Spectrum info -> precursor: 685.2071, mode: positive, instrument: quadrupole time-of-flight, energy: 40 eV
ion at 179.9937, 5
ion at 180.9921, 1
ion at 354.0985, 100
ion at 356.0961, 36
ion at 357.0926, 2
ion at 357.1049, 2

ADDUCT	[2M+Na]+
NEUTRAL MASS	331.1088
FORMULA	C17H18ClN3O2
PRECURSOR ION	C34H36Cl2N6NaO4+
RDBE	10
SMILES	C1CN(c2cn[nH]c(=O)c2Cl)CC=C1c1ccc(OCC)cc1
NAME	4-chloro-5-[4-(4-ethoxyphenyl)-1,2,3,6-tetrahydropyridin-1-yl]-2,3-dihydropyridazin-3-one
